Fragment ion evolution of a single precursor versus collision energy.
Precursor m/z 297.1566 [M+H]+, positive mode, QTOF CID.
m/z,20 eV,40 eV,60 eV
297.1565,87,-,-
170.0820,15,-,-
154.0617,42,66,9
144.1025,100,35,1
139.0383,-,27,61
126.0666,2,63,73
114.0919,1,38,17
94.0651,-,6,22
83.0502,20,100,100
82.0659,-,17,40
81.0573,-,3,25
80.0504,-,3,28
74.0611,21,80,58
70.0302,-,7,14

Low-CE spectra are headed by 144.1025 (C7H14NO2+); high-CE spectra are headed by 83.0502 (C5H7O+).
FRAGMENTS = 170.0820 C8H12NO3+; 154.0617 C6H8N3O2+; 144.1025 C7H14NO2+; 139.0383 C7H7O3+; 126.0666 C5H8N3O+; 114.0919 C6H12NO+; 94.0651 C6H8N+; 83.0502 C5H7O+
FORMULA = C13H20N4O4
SMILES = COc1nn(C)cc1NC(=O)N1CCOC2(CCOC2)C1
